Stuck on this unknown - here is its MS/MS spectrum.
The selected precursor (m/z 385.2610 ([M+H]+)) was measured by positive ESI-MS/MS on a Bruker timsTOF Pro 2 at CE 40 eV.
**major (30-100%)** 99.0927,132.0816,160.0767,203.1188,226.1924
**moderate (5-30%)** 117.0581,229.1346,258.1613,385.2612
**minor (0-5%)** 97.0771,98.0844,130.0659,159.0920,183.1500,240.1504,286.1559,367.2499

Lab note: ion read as [M+H]+, so M = 385.2610 - 1.0073 = 384.2537 Da.
36 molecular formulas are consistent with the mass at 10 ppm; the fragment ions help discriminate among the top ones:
C19H33FN4O3 +0.1 ppm, 45%
C13H34FN8O2P +2.8 ppm, 46%
C22H32N4O2 +3.1 ppm, 80%
C17H33ClN8 +5.3 ppm, 60%
C15H29FN10O +7.1 ppm, 71%
Most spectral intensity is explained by C22H32N4O2; it sits at +3.1 ppm with RDBE 9.
Working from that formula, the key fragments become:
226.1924 C12H24N3O+, loss of C10H9NO
203.1188 C12H15N2O+, loss of C10H18N2O
160.0767 C10H10NO+, loss of C12H23N3O
132.0816 C9H10N+, loss of C13H23N3O2
99.0927 C5H11N2+, loss of C17H22N2O2
Assign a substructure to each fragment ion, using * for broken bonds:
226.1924 *N1CCN(CC(=O)NC2CCCCC2)CC1
160.0767 *C(=O)C1CCCc2cccnc21
132.0816 *C1CCCc2cccnc21
99.0927 *CN1CCN(*)CC1
Solution: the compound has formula C22H32N4O2 and SMILES O=C(CN1CCN(C(=O)C2CCCc3cccnc32)CC1)NC1CCCCC1.
